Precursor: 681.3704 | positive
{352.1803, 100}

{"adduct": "[2M+Na]+", "neutral_mass": "329.1903", "formula": "C19H24FN3O", "rdbe": "9", "instrument": "Bruker timsTOF Pro 2", "collision_energy": "60 eV", "ccs": "248.0"}
